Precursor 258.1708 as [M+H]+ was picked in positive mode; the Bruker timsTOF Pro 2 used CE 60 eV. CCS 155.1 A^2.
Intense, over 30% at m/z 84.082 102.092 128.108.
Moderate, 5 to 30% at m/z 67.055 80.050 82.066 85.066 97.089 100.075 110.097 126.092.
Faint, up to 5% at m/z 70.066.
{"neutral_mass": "257.1627", "candidate_formulas": "C14H19N5 (-2.0 ppm), C13H23NO4 (+3.2 ppm), C13H24ClN3 (-9.1 ppm); 5 CHNOPSFCl formulas within 10 ppm", "formula": "C13H23NO4", "fragments": "128.108 C7H14NO+, 126.092 C7H12NO+, 110.097 C7H12N+, 102.092 C5H12NO+, 100.075 C5H10NO+, 85.066 C5H9O+, 84.082 C5H10N+, 82.066 C5H8N+", "diagnostic_ions": "70.066 = pyrrolinium (proline/pyrrolidine immonium)", "smiles": "CC(OCC1CCCO1)C(=O)N1CCCC1CO"}
